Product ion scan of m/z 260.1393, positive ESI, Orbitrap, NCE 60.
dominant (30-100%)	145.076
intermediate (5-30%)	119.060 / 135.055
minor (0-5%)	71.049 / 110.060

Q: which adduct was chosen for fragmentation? [M+H]+. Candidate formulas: C14H17N3O2 (-0.2 ppm), C6H19ClFN7O (-1.3 ppm), C7H17N9S (-2.9 ppm), C11H18FN3O3 (-4.6 ppm); 8 CHNOPSFCl formulas within 5 ppm. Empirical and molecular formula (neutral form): C14H17N3O2. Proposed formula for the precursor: C14H18N3O2+. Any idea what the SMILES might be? Cc1cccc2nc(CNC(=O)C3CCOC3)cn12.
